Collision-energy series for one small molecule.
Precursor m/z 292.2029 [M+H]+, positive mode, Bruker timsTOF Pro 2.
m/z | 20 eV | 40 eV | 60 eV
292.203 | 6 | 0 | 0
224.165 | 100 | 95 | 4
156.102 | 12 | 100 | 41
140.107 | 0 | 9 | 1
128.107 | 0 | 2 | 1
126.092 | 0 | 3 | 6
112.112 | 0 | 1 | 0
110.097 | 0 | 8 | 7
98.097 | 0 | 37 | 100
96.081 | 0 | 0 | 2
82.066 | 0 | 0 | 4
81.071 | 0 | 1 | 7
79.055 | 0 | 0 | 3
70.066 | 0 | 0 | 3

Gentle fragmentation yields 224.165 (C13H22NO2+) as the main ion, while stronger fragmentation makes 98.097 (C6H12N+) the main ion.
- what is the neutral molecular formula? C16H25N3O2
- Annotated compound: 2-(cyclopentyloxy)-1-{2-[(1H-pyrazol-1-yl)methyl]piperidin-1-yl}ethan-1-one
- What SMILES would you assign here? O=C(COC1CCCC1)N1CCCCC1Cn1cccn1
